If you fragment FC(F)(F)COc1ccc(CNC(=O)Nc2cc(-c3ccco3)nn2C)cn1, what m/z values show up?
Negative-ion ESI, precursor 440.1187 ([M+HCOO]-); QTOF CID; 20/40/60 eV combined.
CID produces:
162.067 999 C8H8N3O-
394.113 827 C17H15F3N5O3-
147.044 309
118.030 57 C7H4NO-
